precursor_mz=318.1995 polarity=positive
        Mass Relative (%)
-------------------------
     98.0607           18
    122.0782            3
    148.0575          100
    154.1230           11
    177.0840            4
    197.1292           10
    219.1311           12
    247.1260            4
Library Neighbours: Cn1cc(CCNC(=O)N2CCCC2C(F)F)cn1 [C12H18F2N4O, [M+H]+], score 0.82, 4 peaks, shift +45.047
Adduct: [M+H]+
Neutral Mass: 317.1915
Formula: C15H25F2N3O2
Fragments: 219.1311 C10H17F2N2O+, 197.1292 C10H17N2O2+, 154.1230 C9H16NO+, 148.0575 C6H8F2NO+, 98.0607 C5H8NO+
Smiles: CC(C)(CNC(=O)N1CCCC1C(F)F)C(=O)N1CCCC1
Instrument: Bruker timsTOF Pro 2
Collision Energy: 40 eV
Ccs: 172.8
